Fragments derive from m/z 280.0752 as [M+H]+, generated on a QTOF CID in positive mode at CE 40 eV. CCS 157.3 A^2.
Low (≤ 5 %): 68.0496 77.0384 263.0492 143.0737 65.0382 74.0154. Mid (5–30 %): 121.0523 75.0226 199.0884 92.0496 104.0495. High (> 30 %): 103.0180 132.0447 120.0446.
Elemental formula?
C12H13N3O3S
Give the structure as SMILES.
CC1(C#N)CN(S(=O)(=O)c2ccc(C(N)=O)cc2)C1
Identified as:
4-[(3-cyano-3-methylazetidin-1-yl)sulfonyl]benzamide
